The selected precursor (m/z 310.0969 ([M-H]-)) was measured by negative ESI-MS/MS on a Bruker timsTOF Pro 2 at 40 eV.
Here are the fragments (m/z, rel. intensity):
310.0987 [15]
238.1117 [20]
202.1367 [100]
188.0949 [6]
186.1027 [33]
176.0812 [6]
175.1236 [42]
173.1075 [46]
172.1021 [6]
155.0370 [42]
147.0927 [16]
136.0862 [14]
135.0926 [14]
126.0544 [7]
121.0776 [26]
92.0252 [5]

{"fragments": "238.1117 C12H17ClN3-, 202.1367 C12H16N3-, 121.0776 C7H9N2-", "formula": "C14H18ClN3O3", "rdbe": "7", "smiles": "CC(C)c1ncc(Cl)c(C(=O)N2CCC(C(=O)O)CC2)n1"}
